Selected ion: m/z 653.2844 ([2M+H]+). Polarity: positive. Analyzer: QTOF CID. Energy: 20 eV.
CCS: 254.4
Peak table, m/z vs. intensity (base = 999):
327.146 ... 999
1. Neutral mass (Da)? 326.1379
2. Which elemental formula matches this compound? C17H18N4O3
